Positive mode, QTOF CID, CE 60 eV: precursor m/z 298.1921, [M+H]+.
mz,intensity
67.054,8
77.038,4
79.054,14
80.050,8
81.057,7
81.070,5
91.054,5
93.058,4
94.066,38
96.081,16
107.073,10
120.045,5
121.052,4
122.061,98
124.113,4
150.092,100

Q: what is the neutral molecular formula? C18H23N3O. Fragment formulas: 150.092 C9H12NO+, 122.061 C7H8NO+, 94.066 C6H8N+. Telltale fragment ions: 91.054 = benzyl/tropylium, 77.038 = phenyl. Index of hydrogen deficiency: 9. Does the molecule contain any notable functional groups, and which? amide, secondary amine, benzene ring. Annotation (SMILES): CCn1c(C)cc(C(=O)Nc2ccc3c(c2)CNCC3)c1C. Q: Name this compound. 1-ethyl-2,5-dimethyl-N-(1,2,3,4-tetrahydroisoquinolin-7-yl)-1H-pyrrole-3-carboxamide.
